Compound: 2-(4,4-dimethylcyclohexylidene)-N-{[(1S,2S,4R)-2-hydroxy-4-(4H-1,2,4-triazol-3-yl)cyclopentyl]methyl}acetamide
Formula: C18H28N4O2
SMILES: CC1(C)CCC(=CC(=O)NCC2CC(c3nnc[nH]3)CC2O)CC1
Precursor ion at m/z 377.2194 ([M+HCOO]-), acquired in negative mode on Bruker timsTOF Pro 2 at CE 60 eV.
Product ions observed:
INTENSE [> 30 %]: [134.072 146.072 162.067 163.099]
MODERATE [5–30 %]: [132.056 136.088 147.043 164.083 166.124 181.109 189.079 313.204]
